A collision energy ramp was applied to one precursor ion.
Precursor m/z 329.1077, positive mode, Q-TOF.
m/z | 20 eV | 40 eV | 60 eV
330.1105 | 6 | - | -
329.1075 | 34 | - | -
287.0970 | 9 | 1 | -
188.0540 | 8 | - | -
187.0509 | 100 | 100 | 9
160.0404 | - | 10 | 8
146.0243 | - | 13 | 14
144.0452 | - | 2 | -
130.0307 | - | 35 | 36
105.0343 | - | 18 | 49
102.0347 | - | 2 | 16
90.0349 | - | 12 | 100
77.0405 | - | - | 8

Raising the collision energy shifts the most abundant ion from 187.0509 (C10H7N2O2+) to 90.0349 (C6H4N+).
1. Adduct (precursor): [M+H]+
2. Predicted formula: C16H16N4O2S
3. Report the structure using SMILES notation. CCCc1csc(NC(=O)c2ccccc2-c2nnc(C)o2)n1
